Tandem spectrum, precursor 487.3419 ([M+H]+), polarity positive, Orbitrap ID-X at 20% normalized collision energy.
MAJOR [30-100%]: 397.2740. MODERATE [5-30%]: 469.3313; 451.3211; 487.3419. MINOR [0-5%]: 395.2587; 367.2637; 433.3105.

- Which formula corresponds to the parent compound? C30H46O5
- What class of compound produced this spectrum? Triterpenoids
- Structure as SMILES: CC(CC(O)C(O)C(C)(C)O)C1=C2C=CC3C4(C)CCC(=O)C(C)(C)C4CCC3(C)C2(C)CC1=O
- What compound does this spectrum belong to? 11-Anhydro-16-oxoalisol A
